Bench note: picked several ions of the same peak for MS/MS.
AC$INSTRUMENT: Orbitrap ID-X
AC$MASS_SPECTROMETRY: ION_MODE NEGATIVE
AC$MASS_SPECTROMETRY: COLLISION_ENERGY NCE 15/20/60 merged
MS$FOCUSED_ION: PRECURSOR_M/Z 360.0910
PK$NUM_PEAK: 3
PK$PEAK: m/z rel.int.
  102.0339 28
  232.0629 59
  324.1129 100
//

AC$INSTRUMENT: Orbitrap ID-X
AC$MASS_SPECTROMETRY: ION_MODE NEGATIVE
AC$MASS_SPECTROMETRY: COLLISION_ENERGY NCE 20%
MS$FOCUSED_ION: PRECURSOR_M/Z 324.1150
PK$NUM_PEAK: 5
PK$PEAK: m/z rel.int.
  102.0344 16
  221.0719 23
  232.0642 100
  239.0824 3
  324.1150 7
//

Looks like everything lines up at 325.1216 from 360.0910 as [M+Cl]-, 325.1223 from 324.1150 as [M-H]- neutral.
Q: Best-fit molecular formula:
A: C21H15N3O
Q: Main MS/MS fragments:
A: from the [M-H]- precursor, 232.0642 C15H8N2O-, 221.0719 C14H9N2O-, 102.0344 C7H4N-
Q: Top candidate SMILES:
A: N#Cc1ccc(C=Nc2ccccc2C(=O)Nc2ccccc2)cc1
